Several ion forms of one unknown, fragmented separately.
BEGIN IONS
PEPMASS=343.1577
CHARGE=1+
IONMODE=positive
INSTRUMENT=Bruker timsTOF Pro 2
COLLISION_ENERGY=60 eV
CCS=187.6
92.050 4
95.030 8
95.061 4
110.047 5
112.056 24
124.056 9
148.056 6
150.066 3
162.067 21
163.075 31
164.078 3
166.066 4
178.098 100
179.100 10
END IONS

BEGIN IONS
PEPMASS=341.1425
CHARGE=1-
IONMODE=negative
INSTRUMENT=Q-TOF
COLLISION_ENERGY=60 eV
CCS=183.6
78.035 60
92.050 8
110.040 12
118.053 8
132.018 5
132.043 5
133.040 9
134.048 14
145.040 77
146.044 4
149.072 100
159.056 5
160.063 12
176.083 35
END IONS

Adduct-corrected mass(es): 342.1504 from 343.1577 as [M+H]+; 342.1498 from 341.1425 as [M-H]-.
MolecularFormula: C18H19FN4O2
Top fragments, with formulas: from the [M-H]- precursor, 176.083 C9H10N3O-; 160.063 C9H8N2O-; 149.072 C8H9N2O-; 145.040 C8H5N2O-; 110.040 C6H5FN-
Propose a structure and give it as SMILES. CCc1nn(CCC(=O)Nc2ccc(F)cc2)c(=O)c(C#N)c1CC
